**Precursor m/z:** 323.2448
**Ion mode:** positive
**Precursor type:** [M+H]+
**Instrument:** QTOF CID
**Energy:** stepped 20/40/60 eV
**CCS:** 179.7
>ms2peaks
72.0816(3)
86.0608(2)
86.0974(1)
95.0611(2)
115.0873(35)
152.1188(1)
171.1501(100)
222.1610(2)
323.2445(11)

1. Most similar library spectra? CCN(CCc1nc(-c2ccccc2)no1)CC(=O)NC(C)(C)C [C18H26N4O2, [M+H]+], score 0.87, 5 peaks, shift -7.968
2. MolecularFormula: C17H30N4O2
3. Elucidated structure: CCN(CC(=O)NC(C)(C)C)CC1CCOC1c1ccnn1C
